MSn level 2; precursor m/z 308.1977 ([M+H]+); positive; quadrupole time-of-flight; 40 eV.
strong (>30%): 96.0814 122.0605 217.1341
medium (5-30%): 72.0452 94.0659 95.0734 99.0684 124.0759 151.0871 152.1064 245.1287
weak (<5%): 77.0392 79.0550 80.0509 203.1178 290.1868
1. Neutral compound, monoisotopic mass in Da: 307.1896
2. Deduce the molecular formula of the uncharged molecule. C16H25N3O3
3. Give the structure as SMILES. COc1cccc(CN2CCCC(O)(CC(=O)N(C)C)C2)n1
